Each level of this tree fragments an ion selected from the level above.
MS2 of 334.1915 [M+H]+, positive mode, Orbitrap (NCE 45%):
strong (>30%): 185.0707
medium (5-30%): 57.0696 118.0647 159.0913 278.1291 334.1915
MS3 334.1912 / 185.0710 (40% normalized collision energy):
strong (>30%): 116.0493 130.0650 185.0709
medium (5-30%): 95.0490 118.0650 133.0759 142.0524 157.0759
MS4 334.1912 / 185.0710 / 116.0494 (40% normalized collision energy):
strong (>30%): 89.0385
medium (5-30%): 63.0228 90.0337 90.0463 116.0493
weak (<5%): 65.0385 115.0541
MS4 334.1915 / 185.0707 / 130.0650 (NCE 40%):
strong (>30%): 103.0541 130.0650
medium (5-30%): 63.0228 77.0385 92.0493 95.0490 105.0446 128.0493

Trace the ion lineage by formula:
C21H24N3O+, minus C10H15N gives C11H9N2O+, minus C2HNO gives C9H8N+
Formula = C21H23N3O
Name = N-(4-tert-butylphenyl)-5-methyl-1-phenylpyrazole-4-carboxamide
Smiles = Cc1c(C(=O)Nc2ccc(C(C)(C)C)cc2)cnn1-c1ccccc1
